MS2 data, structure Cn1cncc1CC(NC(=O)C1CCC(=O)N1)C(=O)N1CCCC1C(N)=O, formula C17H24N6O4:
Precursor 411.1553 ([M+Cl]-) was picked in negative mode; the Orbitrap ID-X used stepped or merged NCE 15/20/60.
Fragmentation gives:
TALL: m/z 375.177 [C17H23N6O4-]
MEDIUM: m/z 261.098 [C12H13N4O3-],411.154
SHORT: m/z 41.998 [CNO-],109.040 [C5H5N2O-],127.051 [C5H7N2O2-],159.031,166.038,178.062 [C8H8N3O2-],218.093 [C11H12N3O2-]
